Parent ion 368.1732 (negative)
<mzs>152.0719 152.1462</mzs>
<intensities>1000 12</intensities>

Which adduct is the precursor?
[M-H]-
Which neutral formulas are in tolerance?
C19H23N5O3 (+1.0 ppm), C16H27ClF3N3O (+2.7 ppm), C14H23F4N5O2 (+4.6 ppm), C17H30F3NS2 (+8.9 ppm); 52 CHNOPSFCl formulas within 10 ppm
Which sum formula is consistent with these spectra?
C19H23N5O3
Key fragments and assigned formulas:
152.0719 C8H10NO2-
How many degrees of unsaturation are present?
11
Does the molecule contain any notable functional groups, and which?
amide, imide, pyridine, pyrazole
Proposed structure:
Cc1nn(C)c2ncc(NC(=O)CCN3C(=O)C4CCCCC4C3=O)cc12
Compound:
N-{1,3-dimethyl-1H-pyrazolo[3,4-b]pyridin-5-yl}-3-(1,3-dioxo-octahydro-1H-isoindol-2-yl)propanamide
Instrument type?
Bruker timsTOF Pro 2
Energy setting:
60 eV
Collision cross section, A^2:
189.7
